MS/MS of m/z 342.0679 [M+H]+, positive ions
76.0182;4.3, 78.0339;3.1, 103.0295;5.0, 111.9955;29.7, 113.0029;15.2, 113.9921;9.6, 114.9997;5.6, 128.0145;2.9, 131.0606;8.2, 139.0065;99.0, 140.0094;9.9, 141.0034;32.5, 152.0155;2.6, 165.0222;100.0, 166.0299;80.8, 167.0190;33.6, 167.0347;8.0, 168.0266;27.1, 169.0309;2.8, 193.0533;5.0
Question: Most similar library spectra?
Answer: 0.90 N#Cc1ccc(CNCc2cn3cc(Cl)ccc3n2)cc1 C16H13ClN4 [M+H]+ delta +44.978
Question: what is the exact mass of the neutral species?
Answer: 341.0601
Question: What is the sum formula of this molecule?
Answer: C14H16ClN3O3S
Question: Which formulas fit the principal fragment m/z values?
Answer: 165.0222 C8H6ClN2+; 131.0606 C8H7N2+; 78.0339 C5H4N+; 76.0182 C5H2N+
Question: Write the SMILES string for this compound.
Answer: CC(C(=O)NC1CC1)S(=O)(=O)Cc1cn2cc(Cl)ccc2n1
Question: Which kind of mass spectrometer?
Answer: Bruker timsTOF Pro 2
Question: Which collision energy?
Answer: 60 eV
Question: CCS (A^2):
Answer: 175.9
